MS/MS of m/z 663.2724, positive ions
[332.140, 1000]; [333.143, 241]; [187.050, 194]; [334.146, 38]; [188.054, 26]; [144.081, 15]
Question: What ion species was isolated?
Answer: [2M+H]+
Question: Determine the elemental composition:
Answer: C20H17N3O2
Question: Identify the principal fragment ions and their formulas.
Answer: 332.140 C20H18N3O2+, 187.050 C10H7N2O2+
Question: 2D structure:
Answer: Cc1nnc(-c2cccc(C(=O)N3CC4(CC4)c4ccccc43)c2)o1
Question: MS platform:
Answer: Bruker timsTOF Pro 2
Question: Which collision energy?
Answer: 40 eV
Question: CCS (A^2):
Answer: 255.4
